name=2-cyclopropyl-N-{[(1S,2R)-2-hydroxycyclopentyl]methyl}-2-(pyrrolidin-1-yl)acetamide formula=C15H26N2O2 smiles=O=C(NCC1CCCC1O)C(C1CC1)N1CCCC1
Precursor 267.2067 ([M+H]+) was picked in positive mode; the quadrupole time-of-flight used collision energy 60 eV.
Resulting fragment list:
(70.066,0.094) (79.055,0.081) (80.050,0.113) (81.058,0.077) (81.070,0.071) (82.066,0.131) (109.089,0.046) (124.112,1.000)
